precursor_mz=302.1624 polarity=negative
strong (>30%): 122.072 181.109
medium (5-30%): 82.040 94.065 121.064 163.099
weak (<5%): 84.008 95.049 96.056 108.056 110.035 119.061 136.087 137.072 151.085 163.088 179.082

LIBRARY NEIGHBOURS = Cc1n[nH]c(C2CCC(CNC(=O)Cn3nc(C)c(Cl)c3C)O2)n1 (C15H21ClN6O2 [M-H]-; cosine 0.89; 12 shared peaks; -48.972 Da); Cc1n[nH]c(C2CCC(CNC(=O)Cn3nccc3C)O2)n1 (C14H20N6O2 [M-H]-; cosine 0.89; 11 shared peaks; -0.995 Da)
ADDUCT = [M-H]-
FORMULA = C15H21N5O2
FRAGMENTS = 181.109 C8H13N4O-; 122.072 C6H8N3-; 94.065 C6H8N-
GROUPS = amide
SMILES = Cc1cc(C)c(C(=O)NCC2CCC(c3n[nH]c(C)n3)O2)[nH]1
INSTRUMENT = Bruker timsTOF Pro 2
COLLISION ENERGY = 40 eV
CCS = 172.1
